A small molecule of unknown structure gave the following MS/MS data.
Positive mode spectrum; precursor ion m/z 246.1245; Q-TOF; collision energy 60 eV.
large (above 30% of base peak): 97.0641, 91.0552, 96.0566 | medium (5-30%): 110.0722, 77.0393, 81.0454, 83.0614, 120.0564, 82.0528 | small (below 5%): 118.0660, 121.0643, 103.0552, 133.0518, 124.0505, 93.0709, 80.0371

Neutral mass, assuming [M+H]+: 246.1245 - 1.0073 = 245.1172 Da.
Searched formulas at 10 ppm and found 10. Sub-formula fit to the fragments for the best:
C10H16FN3O3 -1.4 ppm, 96%
C13H15N3O2 +3.3 ppm, 100%
C8H16ClN7 +6.7 ppm, 96%
Fragment-based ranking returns C13H15N3O2; error = +3.3 ppm, RDBE = 8.
So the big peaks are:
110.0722 C5H8N3+, loss of C8H8O2
96.0566 C4H6N3+, loss of C9H10O2
91.0552 C7H7+, loss of C6H9N3O2
81.0454 C4H5N2+, loss of C9H11NO2
77.0393 C6H5+, loss of C7H11N3O2; phenyl
Spectrum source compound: Cc1cccc(OCC(=O)Nc2cc(C)n[nH]2)c1, C13H15N3O2.
